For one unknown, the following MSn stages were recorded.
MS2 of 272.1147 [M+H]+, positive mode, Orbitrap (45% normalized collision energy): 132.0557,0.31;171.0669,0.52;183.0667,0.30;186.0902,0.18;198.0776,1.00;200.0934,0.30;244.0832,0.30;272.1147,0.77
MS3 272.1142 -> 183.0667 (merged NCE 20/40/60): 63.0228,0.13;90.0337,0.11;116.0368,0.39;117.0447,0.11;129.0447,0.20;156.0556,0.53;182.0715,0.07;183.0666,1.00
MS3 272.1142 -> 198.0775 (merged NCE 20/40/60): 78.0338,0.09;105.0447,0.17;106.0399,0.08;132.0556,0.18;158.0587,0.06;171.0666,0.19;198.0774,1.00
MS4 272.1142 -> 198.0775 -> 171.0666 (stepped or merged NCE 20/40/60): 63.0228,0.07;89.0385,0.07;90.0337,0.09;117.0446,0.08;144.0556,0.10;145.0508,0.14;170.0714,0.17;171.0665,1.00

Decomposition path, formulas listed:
C13H14N5O2+ -(C3H7NO2)-> C10H7N4+
C13H14N5O2+ -(C3H6O2)-> C10H8N5+ -(CHN)-> C9H7N4+
1. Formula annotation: C13H13N5O2
2. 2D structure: n1(CC)ncc(-c2ccnc3cc(C(=O)O)nn23)c1C
